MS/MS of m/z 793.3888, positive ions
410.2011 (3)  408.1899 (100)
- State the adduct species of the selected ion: [2M+Na]+
- Anyone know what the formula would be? C21H27N3O4
- What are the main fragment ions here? 408.1899 C21H27N3NaO4+
- Total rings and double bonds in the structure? 10
- MS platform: Bruker timsTOF Pro 2
- CE: 20 eV
- Collision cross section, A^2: 272.1
